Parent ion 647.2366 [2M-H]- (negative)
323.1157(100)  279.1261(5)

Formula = C17H16N4O3
Name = 1-{3-[3-(1H-pyrrol-1-yl)propanamido]phenyl}-1H-pyrazole-3-carboxylic acid
Smiles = O=C(CCn1cccc1)Nc1cccc(-n2ccc(C(=O)O)n2)c1
Instrument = Bruker timsTOF Pro 2
Collision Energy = 20 eV
Ccs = 255.8
